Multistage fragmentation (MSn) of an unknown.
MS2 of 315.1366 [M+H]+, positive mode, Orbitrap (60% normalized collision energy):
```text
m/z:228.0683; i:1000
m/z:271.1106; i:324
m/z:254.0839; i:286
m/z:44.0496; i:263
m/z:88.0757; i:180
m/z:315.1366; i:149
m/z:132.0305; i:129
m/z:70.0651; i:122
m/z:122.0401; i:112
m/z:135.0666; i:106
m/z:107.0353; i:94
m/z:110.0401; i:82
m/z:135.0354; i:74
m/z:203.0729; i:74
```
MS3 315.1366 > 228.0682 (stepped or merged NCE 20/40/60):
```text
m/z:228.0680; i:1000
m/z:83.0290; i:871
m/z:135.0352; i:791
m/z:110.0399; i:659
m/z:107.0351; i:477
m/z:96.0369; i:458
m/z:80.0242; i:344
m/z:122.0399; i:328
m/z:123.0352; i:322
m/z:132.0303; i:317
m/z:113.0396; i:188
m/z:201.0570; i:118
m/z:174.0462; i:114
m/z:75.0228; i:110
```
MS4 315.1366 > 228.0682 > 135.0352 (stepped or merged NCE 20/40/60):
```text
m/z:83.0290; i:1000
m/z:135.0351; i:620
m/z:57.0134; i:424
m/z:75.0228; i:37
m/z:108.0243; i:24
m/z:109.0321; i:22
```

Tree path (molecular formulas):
C15H16FN6O+ -(C4H9NO)-> C11H7FN5+
Based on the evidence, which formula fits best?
C15H15FN6O
Predicted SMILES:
Fc1ccc(Nc2nc(N3CCOCC3)c3[nH]cnc3n2)cc1
Identified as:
N-(4-fluorophenyl)-6-morpholino-9H-purin-2-amine
